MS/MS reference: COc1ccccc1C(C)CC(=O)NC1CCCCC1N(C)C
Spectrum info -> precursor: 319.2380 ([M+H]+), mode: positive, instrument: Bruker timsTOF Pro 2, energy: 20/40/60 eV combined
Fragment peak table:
319.239,100[C19H31N2O2+] 274.181,31[C17H24NO2+] 135.081,53[C9H11O+] 126.129,13[C8H16N+] 120.058,2[C8H8O+] 105.071,16[C8H9+] 103.055,4[C8H7+] 98.097,19[C6H12N+] 81.070,4[C6H9+] 79.055,5[C6H7+] 77.039,3[C6H5+]
CCS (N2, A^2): 174.1
